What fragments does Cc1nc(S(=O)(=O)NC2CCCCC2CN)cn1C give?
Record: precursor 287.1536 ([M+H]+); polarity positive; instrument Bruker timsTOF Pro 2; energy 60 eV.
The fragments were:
67.0549   0.407
74.0063   0.147
77.0394   0.112
79.0547   0.101
80.0374   0.066
91.0553   0.096
93.0704   0.211
95.0607   1.000
95.0861   0.749
96.0810   0.085
97.0769   0.257
159.0230   0.534
